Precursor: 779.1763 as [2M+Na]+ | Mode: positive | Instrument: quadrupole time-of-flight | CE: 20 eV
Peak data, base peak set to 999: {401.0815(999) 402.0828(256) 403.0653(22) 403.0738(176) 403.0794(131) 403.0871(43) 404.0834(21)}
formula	C17H19ClN4O2S
precursor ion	C34H38Cl2N8NaO4S2+
